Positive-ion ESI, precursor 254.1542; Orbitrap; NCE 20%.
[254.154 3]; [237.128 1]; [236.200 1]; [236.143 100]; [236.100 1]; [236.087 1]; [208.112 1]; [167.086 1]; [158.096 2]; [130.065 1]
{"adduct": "[M+H]+", "candidate_formulas": "C9H21ClFN5 (-0.1 ppm), C17H19NO (+1.0 ppm), C14H20FNO2 (-3.5 ppm), C9H23N3O3S (+3.6 ppm); 5 CHNOPSFCl formulas within 5 ppm", "formula": "C17H19NO", "precursor_ion": "C17H20NO+", "fragments": "236.143 C17H18N+", "smiles": "OC(c1ccccc1)(c1ccccc1)C1CCCN1"}
